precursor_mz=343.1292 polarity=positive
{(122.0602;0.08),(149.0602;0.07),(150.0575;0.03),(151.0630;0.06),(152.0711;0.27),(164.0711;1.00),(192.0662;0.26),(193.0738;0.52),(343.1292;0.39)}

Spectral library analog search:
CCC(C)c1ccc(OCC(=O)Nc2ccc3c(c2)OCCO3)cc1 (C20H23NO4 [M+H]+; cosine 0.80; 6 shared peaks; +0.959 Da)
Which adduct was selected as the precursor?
[M+H]+
Exact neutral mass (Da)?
342.1216
So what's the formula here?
C18H18N2O5
Fragment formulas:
192.0662 C10H10NO3+; 164.0711 C9H10NO2+; 152.0711 C8H10NO2+; 151.0630 C8H9NO2+; 149.0602 C9H9O2+; 122.0602 C7H8NO+
Total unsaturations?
11
Enter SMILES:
CC(=O)Nc1ccc(OCC(=O)Nc2ccc3c(c2)OCCO3)cc1
Which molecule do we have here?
N-(2,3-dihydro-1,4-benzodioxin-6-yl)-2-(4-acetamidophenoxy)acetamide
MS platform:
Bruker timsTOF Pro 2
Collision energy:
20 eV
Collision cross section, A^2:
190.7
